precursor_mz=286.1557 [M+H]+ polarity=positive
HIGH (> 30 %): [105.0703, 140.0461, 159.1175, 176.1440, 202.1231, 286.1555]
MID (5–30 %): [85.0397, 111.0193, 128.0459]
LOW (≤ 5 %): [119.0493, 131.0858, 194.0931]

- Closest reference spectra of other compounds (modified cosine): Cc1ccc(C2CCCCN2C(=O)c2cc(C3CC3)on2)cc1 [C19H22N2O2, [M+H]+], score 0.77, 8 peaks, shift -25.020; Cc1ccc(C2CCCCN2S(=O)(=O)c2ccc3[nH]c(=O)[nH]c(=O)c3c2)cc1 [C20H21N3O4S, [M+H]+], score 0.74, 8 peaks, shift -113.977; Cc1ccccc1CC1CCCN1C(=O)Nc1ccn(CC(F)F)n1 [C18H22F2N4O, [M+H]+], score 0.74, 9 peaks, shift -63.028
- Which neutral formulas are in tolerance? C16H19N3O2 (+2.4 ppm), C8H23N5O4S (+4.7 ppm), C9H16FN9O (+7.9 ppm); 20 CHNOPSFCl formulas within 10 ppm
- Which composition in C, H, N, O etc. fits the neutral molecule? C16H19N3O2
- Annotate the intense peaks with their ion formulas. 202.1231 C13H16NO+; 176.1440 C12H18N+; 159.1175 C12H15+; 140.0461 C5H6N3O2+; 128.0459 C4H6N3O2+; 111.0193 C4H3N2O2+; 105.0703 C8H9+; 85.0397 C3H5N2O+
- Proposed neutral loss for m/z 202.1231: C3H4N2O
- Top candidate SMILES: c1cc(CC2CCCN2C(=O)Nc2ccon2)ccc1C
- Annotated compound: 2-[(4-methylphenyl)methyl]-N-(1,2-oxazol-3-yl)pyrrolidine-1-carboxamide
- Which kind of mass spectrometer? Bruker timsTOF Pro 2
- Collision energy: 20 eV
- CCS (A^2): 158.3
